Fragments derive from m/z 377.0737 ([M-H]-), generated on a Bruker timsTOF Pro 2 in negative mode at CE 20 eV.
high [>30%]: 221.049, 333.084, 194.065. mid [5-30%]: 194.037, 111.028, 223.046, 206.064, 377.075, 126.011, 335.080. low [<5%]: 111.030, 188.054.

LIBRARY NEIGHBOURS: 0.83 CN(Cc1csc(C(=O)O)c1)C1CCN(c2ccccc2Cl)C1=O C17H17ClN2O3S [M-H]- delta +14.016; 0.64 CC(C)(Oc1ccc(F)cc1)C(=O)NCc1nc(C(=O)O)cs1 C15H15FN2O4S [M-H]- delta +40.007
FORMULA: C18H19ClN2O3S
NEUTRAL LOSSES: CO2 (carbon dioxide) to 333.084
SMILES: c1(C)sc(C(=O)O)cc1CN(C)C1CCN(c2ccccc2Cl)C1=O
